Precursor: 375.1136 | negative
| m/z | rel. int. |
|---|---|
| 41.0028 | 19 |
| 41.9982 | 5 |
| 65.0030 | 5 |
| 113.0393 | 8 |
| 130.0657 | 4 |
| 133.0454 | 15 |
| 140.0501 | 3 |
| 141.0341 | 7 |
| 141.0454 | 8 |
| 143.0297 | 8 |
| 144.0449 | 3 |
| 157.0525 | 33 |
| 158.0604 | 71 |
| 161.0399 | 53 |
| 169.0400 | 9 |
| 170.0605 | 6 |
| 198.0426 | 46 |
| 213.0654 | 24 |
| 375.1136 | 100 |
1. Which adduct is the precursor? [M-H]-
2. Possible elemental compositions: C10H20N10O2S2 (-0.9 ppm), C13H23ClF2N2O6 (-1.0 ppm), C14H21FN4O5S (-2.1 ppm), C12H27Cl2N4O3P (+2.9 ppm), C22H17FN2O3 (-3.8 ppm); 63 CHNOPSFCl formulas within 5 ppm
3. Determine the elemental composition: C22H17FN2O3
4. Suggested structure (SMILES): c1cc(F)ccc1-c1ccc(C(=O)N(C)Cc2cc(=O)[nH]c3ccccc23)o1
5. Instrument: Orbitrap ID-X, MSn scans merged into one pseudo-MS2
6. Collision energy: stepped or merged NCE 20/40/45/60
